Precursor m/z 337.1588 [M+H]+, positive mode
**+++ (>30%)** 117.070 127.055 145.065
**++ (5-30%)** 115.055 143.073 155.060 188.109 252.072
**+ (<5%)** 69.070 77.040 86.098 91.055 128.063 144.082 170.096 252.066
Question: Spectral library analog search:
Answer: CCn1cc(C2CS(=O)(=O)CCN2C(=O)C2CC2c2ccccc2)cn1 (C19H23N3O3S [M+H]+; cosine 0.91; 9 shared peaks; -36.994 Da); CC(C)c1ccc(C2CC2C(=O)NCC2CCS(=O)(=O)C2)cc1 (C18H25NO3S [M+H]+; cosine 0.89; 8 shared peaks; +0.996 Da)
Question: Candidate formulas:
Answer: C10H24N8OS2 (+0.2 ppm), C17H24N2O3S (+2.3 ppm), C9H20F4N6O3 (-5.3 ppm), C19H22F2O3 (-6.5 ppm), C13H26ClN4O2P (+9.9 ppm); 51 CHNOPSFCl formulas within 10 ppm
Question: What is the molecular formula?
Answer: C17H24N2O3S
Question: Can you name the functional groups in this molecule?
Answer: amide, sulfonamide, benzene ring
Question: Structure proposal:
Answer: O=C(NCCS(=O)(=O)NCC1CCC1)C1CC1c1ccccc1
Question: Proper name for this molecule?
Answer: N-{2-[(cyclobutylmethyl)sulfamoyl]ethyl}-2-phenylcyclopropane-1-carboxamide
Question: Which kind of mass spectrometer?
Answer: Bruker timsTOF Pro 2
Question: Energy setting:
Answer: 40 eV
Question: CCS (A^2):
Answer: 263.3
